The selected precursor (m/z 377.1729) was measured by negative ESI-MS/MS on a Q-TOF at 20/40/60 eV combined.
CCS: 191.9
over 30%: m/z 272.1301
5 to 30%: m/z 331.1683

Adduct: [M+HCOO]-
Formula: C18H24N2O4
Neutral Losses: CH2O2 (formic acid from the adduct) to 331.1683
Smiles: NC(=O)CC1(O)CCCN(C(=O)c2ccc(OC3CCC3)cc2)C1
Name: 2-[1-(4-cyclobutoxybenzoyl)-3-hydroxypiperidin-3-yl]acetamide
